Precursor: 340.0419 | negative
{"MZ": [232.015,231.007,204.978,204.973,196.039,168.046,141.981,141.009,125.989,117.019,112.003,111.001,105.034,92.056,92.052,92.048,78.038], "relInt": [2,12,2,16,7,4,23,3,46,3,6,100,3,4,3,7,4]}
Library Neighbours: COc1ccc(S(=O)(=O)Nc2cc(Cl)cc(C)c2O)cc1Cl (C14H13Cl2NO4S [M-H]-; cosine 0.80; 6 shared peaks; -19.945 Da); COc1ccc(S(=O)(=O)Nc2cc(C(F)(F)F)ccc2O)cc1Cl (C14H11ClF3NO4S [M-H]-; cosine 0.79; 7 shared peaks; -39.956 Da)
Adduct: [M-H]-
Formula: C15H16ClNO4S
Precursor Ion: C15H15ClNO4S-
Smiles: CCOc1ccccc1NS(=O)(=O)c1ccc(Cl)c(OC)c1
Instrument: Bruker timsTOF Pro 2
Collision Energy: 60 eV
Ccs: 175.4
